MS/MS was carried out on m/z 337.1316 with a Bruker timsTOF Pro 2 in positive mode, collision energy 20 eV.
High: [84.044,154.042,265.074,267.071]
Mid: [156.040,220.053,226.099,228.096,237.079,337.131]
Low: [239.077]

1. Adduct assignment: [M+H]+
2. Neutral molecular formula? C17H21ClN2O3
3. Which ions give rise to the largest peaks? 265.074 C13H14ClN2O2+, 154.042 C8H9ClN+, 84.044 C4H6NO+
4. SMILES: CC1(C)COC(c2cccc(Cl)c2)CN1C(=O)C1CCC(=O)N1
